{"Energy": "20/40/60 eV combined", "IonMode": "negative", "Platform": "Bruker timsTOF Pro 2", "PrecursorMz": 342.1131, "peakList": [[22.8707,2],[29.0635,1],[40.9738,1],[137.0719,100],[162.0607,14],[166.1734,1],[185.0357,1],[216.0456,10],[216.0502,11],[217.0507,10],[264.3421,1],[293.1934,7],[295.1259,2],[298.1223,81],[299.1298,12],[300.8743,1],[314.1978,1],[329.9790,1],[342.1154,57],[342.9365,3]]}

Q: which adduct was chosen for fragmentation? [M-H]-. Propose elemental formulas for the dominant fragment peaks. 298.1223 C13H20N3O3S-; 216.0456 C7H10N3O3S-; 162.0607 C6H12NO2S-; 137.0719 C7H9N2O-. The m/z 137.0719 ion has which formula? C7H9N2O-. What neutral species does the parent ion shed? CO2 (carbon dioxide) to 298.1223. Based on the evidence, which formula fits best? C14H21N3O5S. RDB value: 6. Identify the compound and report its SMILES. CCC1C(C(=O)O)CCN1S(=O)(=O)c1cnn(C2CCOC2)c1. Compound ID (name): 2-ethyl-1-{[1-(oxolan-3-yl)-1H-pyrazol-4-yl]sulfonyl}pyrrolidine-3-carboxylic acid.
